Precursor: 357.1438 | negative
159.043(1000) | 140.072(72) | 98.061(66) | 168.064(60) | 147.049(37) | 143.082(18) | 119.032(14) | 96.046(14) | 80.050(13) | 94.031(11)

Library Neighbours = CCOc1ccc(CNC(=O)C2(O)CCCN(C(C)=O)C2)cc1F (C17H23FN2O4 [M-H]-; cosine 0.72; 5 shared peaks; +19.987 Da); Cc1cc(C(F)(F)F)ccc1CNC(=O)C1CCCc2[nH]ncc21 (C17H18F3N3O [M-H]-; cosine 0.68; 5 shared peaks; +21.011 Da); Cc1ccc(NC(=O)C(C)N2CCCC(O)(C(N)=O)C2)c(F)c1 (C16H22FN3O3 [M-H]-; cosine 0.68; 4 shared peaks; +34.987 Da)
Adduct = [M-H]-
Formula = C17H21F3N2O3
Smiles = CC(=O)N1CCCC(O)(C(=O)NCc2ccc(C(F)(F)F)cc2C)C1
Name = 1-acetyl-3-hydroxy-N-{[2-methyl-4-(trifluoromethyl)phenyl]methyl}piperidine-3-carboxamide
Instrument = Bruker timsTOF Pro 2
Collision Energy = 60 eV
Ccs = 184.5
